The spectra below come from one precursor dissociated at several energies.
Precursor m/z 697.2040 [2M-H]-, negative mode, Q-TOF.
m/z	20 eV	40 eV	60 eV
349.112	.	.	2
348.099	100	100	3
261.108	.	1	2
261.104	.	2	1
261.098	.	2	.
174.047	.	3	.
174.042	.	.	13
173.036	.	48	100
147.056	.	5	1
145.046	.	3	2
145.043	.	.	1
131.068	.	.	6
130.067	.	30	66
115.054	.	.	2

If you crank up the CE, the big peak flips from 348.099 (C19H14N3O4-) to 173.036 (C9H5N2O2-).
Q: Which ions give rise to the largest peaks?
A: 348.099 C19H14N3O4-, 173.036 C9H5N2O2-, 130.067 C9H8N-
Q: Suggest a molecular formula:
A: C19H15N3O4
Q: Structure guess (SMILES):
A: [nH]1nc(C(=O)NC2(C(=O)O)Cc3ccccc3C2)c2ccccc2c1=O
